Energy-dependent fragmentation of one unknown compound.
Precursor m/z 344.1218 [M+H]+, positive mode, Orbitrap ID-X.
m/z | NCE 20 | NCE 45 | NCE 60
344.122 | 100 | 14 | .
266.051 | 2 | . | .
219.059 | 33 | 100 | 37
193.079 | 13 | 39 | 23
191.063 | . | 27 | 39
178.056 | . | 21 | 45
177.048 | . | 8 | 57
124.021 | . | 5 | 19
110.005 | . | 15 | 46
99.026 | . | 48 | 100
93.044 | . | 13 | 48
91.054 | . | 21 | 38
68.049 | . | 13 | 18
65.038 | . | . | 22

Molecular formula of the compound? C18H18FN3OS
Structure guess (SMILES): Cc1ccc(NC(=O)c2sc(-n3cccc3)nc2C(C)C)cc1F
What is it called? N-(3-FLUORO-4-METHYLPHENYL)-4-(PROPAN-2-YL)-2-(1H-PYRROL-1-YL)-1,3-THIAZOLE-5-CARBOXAMIDE
